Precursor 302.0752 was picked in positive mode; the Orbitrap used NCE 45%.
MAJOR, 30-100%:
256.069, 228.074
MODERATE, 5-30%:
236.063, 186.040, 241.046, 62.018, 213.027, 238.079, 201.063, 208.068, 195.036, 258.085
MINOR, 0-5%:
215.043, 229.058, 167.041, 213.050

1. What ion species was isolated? [M+H]+
2. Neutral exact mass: 301.0674
3. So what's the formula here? C12H10F3N3O3
4. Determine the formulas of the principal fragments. 256.069 C11H9F3N3O+, 238.079 C11H10F2N3O+, 236.063 C11H8F2N3O+, 228.074 C10H9F3N3+, 213.027 C9H4F3N2O+, 208.068 C10H8F2N3+, 195.036 C9H5F2N2O+, 186.040 C8H5F3N2+
5. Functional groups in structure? carboxylic acid, amide, pyridine, imidazole, trifluoromethyl
6. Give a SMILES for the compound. CC(NC(=O)c1ccn2cc(C(F)(F)F)nc2c1)C(=O)O
